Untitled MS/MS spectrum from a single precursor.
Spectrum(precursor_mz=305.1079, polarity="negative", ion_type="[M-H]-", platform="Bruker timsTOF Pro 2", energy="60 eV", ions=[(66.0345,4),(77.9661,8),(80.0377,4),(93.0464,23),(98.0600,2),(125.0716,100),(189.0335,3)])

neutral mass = 306.1162
precursor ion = C11H18FN4O3S-
formula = C11H19FN4O3S
rdbe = 4
smiles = O=S(=O)(NCC1CC(F)CN1)c1cnn(CCOC)c1
name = N-{[(2S,4S)-4-fluoropyrrolidin-2-yl]methyl}-1-(2-methoxyethyl)-1H-pyrazole-4-sulfonamide
